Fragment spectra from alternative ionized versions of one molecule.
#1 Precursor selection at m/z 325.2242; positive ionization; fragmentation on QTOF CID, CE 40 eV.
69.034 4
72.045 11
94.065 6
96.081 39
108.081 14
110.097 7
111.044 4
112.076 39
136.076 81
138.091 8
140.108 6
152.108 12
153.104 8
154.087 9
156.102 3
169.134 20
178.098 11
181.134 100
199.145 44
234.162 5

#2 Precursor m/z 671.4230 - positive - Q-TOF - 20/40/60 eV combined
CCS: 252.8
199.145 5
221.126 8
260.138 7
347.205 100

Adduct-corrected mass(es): 324.2169 from 325.2242 as [M+H]+; 324.2169 from 671.4230 as [2M+Na]+.
Q: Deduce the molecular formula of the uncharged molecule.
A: C16H28N4O3
Q: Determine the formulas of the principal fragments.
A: from the [2M+Na]+ precursor, 347.205 C16H28N4NaO3+, 260.138 C12H19N3NaO2+, 221.126 C10H18N2NaO2+, 199.145 C10H19N2O2+
Q: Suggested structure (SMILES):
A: CC(C)Cc1noc(CN2CCCC(O)(CC(=O)N(C)C)C2)n1
Q: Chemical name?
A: 2-(3-hydroxy-1-{[3-(2-methylpropyl)-1,2,4-oxadiazol-5-yl]methyl}piperidin-3-yl)-N,N-dimethylacetamide
